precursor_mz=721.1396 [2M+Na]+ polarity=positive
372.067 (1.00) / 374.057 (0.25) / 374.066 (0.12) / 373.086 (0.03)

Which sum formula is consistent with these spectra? C15H16ClN5OS. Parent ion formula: C30H32Cl2N10NaO2S2+. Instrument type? Bruker timsTOF Pro 2. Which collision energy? 40 eV. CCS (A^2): 240.6.
